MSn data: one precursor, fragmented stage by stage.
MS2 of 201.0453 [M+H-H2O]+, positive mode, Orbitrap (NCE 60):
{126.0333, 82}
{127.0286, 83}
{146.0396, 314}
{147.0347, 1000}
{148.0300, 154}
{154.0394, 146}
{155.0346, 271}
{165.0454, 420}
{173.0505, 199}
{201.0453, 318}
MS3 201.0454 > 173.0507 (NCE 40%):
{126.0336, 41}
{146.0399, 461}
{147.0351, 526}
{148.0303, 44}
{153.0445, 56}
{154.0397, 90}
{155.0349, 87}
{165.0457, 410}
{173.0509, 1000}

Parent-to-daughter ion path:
C11H6FN2O+ -(CO)-> C10H6FN2+
FORMULA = C11H7FN2O2
SMILES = O=C(O)c1c(F)cccc1-c1ncccn1
